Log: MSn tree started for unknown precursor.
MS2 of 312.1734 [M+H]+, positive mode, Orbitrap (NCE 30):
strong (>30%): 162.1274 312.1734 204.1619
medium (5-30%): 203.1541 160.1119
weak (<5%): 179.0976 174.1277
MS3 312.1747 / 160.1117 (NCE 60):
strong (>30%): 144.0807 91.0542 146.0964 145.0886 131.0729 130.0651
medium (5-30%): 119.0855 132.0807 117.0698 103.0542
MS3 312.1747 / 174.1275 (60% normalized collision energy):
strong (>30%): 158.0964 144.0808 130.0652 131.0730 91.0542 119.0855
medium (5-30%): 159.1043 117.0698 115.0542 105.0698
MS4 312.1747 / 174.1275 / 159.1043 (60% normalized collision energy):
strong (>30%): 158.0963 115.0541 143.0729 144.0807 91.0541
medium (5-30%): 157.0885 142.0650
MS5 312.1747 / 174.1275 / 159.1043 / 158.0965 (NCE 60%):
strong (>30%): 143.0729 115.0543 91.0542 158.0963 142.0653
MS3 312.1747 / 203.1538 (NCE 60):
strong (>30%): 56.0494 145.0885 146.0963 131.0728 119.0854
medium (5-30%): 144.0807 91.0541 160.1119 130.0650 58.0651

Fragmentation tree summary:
C15H26N3O2S+, minus C4H12N2O2S gives C11H14N+
C15H26N3O2S+, minus C3H10N2O2S gives C12H16N+, minus CH3 gives C11H13N+, minus H gives C11H12N+
C15H26N3O2S+, minus C2H7NO2S gives C13H19N2+
1. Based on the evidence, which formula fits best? C15H25N3O2S
2. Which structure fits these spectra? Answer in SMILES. C1CN(S(=O)(=O)N(C)C)CCN1c1c(C)cc(C)cc1C
